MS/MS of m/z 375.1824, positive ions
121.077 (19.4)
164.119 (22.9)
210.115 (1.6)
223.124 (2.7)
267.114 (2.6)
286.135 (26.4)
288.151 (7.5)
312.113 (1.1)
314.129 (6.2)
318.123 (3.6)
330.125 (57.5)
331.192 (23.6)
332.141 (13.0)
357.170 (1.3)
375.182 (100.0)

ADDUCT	[M+H]+
FORMULA	C22H22N4O2
FRAGMENTS	331.192 C21H23N4+; 330.125 C20H16N3O2+; 286.135 C19H16N3+
SMILES	CCN1CC(=Cc2cnn3c2CCC3)c2nc3ccccc3c(C(=O)O)c2C1
INSTRUMENT	Bruker timsTOF Pro 2
COLLISION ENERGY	20 eV
CCS	197.0
